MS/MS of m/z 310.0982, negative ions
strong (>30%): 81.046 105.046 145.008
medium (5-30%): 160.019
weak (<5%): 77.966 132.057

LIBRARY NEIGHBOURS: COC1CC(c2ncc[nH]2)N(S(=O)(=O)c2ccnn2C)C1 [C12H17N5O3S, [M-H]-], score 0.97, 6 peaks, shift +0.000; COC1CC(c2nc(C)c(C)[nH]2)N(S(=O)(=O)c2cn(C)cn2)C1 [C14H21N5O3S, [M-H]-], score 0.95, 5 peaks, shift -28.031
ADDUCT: [M-H]-
FORMULA: C12H17N5O3S
GROUPS: methoxy; sulfonamide; pyrrolidine; imidazole
SMILES: COC1CC(c2ncc[nH]2)N(S(=O)(=O)c2cn(C)cn2)C1
INSTRUMENT: Bruker timsTOF Pro 2
COLLISION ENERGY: 40 eV
CCS: 163.4
